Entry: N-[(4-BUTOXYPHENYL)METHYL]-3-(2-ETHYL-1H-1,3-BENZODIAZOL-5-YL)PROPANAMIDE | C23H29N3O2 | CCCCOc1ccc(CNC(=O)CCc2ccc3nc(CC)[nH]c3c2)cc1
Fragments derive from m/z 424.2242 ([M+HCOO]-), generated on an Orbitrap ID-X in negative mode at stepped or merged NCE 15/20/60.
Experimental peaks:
MZ | Height
:-: | :-:
120.0447 | 10
158.0840 | 14
171.0918 | 29
214.0976 | 8
215.1053 | 7
216.1131 | 23
272.1758 | 2
378.2182 | 100
